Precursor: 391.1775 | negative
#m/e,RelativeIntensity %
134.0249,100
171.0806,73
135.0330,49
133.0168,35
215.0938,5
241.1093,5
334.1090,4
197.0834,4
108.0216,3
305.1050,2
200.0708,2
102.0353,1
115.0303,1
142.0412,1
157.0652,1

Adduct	[M-H]-
Candidate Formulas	C22H24N4O3 (-0.2 ppm), C15H29F4N2O3P (-1.1 ppm), C19H28ClF3N2O (+1.4 ppm), C12H31ClFN6O3P (-5.1 ppm); 91 CHNOPSFCl formulas within 10 ppm
Formula	C22H24N4O3
Rdbe	13
Smiles	CCOc1ccc2c(c1)C(NC(=O)c1ccc(-c3n[nH]c(CC)n3)cc1)CCO2
Instrument	Bruker timsTOF Pro 2
Collision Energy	60 eV
Ccs	212.1
